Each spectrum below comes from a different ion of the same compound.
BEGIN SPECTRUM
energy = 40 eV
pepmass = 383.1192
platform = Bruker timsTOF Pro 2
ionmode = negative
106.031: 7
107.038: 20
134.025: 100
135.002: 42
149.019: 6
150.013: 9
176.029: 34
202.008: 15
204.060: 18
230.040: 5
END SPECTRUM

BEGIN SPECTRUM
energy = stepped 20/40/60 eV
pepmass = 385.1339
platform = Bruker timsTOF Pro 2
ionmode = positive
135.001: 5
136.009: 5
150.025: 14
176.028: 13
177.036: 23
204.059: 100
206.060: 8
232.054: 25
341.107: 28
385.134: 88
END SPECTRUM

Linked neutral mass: 384.1265 from 383.1192 as [M-H]-; 384.1266 from 385.1339 as [M+H]+
Formula:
C19H20N4O3S
Fragment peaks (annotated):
from the [M-H]- precursor, 204.060 C10H10N3S-, 202.008 C9H4N3OS-, 176.029 C8H6N3S-, 135.002 C6H3N2S-, 134.025 C7H4NO2-
Connectivity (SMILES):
COCOc1ccc(NC(=O)C2CCCN2c2ncnc3sccc23)cc1
